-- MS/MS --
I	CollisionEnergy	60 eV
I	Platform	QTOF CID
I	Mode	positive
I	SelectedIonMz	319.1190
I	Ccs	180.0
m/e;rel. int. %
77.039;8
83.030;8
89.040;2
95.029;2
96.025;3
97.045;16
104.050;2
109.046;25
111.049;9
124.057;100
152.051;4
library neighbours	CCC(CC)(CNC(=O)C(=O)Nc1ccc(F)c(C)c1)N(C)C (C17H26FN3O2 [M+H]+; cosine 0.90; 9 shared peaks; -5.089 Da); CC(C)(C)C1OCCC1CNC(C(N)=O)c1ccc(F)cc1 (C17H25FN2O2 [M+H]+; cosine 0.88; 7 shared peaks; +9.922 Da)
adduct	[M+H]+
formula	C15H15FN4O3
fragments	124.057 C7H7FN+, 109.046 C7H6F+, 97.045 C6H6F+
smiles	Cc1cc(F)ccc1NC(=O)C(=O)NCc1nc(C2CC2)no1
